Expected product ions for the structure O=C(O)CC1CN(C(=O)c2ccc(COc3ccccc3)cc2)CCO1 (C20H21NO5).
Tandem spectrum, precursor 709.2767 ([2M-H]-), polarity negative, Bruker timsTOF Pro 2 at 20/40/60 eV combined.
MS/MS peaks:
93.034 4
183.082 4
227.071 51
270.114 5
354.134 100
